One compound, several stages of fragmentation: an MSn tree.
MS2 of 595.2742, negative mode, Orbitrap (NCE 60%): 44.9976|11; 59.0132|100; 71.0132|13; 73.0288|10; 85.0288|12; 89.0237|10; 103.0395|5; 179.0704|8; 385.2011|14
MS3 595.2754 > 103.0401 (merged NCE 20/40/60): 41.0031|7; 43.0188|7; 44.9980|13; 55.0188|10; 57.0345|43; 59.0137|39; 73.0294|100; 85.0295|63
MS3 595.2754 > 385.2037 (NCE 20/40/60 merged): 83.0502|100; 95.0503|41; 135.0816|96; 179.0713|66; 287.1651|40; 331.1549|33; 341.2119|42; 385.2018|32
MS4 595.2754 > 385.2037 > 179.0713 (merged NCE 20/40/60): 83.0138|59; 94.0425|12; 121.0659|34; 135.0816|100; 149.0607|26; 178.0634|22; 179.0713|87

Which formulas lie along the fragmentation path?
C30H43O12- -(C26H36O9)-> C4H7O3-
C30H43O12- -(C7H14O7)-> C23H29O5- -(C13H18O2)-> C10H11O3-
Q: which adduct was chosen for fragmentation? [M+HCOO]-. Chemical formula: C29H42O10. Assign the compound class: Lipids and lipid-like molecules / Steroids and steroid derivatives. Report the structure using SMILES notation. CC1OC(OC2CCC3(C=O)C4CCC5(C)C(C6=CC(=O)OC6)CCC5(O)C4CCC3(O)C2)C(O)C(O)C1O. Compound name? Convallatoxin.
